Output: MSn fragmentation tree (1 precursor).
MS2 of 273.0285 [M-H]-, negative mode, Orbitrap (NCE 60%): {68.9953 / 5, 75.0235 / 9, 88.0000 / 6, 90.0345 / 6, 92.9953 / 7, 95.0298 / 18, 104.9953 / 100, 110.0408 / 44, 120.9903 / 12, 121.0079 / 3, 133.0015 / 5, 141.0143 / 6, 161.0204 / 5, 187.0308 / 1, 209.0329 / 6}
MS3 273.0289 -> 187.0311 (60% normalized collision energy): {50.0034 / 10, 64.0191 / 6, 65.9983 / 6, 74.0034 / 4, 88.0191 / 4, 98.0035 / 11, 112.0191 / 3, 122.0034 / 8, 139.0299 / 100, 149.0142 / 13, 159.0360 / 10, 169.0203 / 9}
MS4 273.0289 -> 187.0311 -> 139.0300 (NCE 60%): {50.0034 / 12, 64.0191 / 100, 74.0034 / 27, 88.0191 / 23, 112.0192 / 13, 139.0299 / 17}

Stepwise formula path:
C11H5F4N2O2- -(CHF3O)-> C10H4FN2O- -(CHFO)-> C9H3N2-
Q: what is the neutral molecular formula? C11H6F4N2O2
Deduced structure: c1ccc(F)c(-n2ncc(C(=O)O)c2C(F)(F)F)c1
